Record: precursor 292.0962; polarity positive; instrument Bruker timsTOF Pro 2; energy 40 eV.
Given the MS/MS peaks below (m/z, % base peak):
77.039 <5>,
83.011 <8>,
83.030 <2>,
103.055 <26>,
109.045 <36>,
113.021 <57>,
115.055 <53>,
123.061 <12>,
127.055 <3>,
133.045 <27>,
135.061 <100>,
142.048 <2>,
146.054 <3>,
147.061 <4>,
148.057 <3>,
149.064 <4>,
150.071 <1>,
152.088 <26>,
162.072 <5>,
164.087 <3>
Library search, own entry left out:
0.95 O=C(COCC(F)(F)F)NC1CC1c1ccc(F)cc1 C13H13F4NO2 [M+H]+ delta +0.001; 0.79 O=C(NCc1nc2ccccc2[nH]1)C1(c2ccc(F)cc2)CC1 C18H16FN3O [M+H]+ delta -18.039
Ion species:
[M+H]+
Candidate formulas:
C12H14N5O2P (+1.4 ppm), C13H13F4NO2 (+2.3 ppm), C15H14FNO4 (-6.1 ppm), C10H20ClF2NO2S (+6.1 ppm), C12H15F2NO5 (-10.0 ppm); 41 CHNOPSFCl formulas within 10 ppm
Formula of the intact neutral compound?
C13H13F4NO2
Which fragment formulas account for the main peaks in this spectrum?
135.061 C9H8F+; 113.021 C3H4F3O+; 109.045 C7H6F+
Are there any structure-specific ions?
109.045 = fluorobenzyl
Canonical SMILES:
O=C(COCC(F)(F)F)NC1CC1c1cccc(F)c1
